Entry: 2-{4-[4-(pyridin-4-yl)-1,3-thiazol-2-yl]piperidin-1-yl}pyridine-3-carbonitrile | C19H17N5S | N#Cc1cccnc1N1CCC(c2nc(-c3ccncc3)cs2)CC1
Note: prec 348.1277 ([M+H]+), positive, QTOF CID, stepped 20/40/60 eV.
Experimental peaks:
104.0500 10 C7H6N+
107.0609 2 C6H7N2+
132.0564 6 C7H6N3+
136.0221 12 C7H6NS+
163.0332 3 C8H7N2S+
169.0765 5 C11H9N2+
176.0409 3 C9H8N2S+
184.0879 5 C11H10N3+
186.1033 10 C11H12N3+
189.0487 9 C10H9N2S+
200.0413 2 C11H8N2S+
201.0489 5 C11H9N2S+
202.0566 3 C11H10N2S+
203.0642 4 C11H11N2S+
213.0490 2 C12H9N2S+
214.0562 2 C12H10N2S+
215.0643 3 C12H11N2S+
217.0800 2 C12H13N2S+
229.0800 11 C13H13N2S+
348.1291 100 C19H18N5S+
Ion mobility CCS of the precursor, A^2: 189.7
